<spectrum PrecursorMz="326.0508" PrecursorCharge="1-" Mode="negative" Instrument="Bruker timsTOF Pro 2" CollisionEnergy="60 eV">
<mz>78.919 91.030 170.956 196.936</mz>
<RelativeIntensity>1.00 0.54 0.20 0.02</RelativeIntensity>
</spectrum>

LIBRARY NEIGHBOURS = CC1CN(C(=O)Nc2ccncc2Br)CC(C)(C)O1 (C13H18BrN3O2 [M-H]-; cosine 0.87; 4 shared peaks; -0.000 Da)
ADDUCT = [M-H]-
NEUTRAL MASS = 327.0582
FORMULA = C13H18BrN3O2
PRECURSOR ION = C13H17BrN3O2-
DIAGNOSTIC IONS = 78.919 = bromide
GROUPS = alcohol; urea; pyridine; aryl bromide
NAME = 1-(3-bromopyridin-4-yl)-3-cyclopropyl-3-(2-hydroxy-2-methylpropyl)urea
SMILES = CC(C)(O)CN(C(=O)Nc1ccncc1Br)C1CC1
